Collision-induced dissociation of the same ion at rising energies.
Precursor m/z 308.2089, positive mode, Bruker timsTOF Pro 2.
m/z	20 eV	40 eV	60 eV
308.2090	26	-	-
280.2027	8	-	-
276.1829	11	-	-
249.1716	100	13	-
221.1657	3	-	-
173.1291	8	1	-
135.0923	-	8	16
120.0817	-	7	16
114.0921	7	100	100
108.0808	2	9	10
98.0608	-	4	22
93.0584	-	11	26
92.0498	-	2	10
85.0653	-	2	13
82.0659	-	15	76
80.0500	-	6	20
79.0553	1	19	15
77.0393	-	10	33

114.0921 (C6H12NO+) becomes the base peak at high energy, while 249.1716 (C13H21N4O+) holds that role at low energy.
Adduct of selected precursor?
[M+H]+
Which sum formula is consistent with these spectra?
C15H25N5O2
In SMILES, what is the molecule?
C1CC1Cn1cc(CN2CCCC2(COC)C(=O)NC)nn1
Which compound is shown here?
1-{[1-(cyclopropylmethyl)-1H-1,2,3-triazol-4-yl]methyl}-2-(methoxymethyl)-N-methylpyrrolidine-2-carboxamide
